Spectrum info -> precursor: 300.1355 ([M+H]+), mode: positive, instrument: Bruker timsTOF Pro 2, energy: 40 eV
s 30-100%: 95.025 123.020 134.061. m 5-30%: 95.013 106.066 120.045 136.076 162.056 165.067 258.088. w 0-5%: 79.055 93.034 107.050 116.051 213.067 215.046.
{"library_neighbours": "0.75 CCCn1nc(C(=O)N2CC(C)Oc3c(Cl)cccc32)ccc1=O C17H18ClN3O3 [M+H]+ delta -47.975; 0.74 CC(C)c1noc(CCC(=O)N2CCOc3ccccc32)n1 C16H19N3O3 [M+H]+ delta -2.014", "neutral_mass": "299.1270", "formula": "C16H17N3O3", "groups": "amide; benzene ring", "smiles": "CCCn1nc(C(=O)N2CCOc3ccccc32)ccc1=O"}
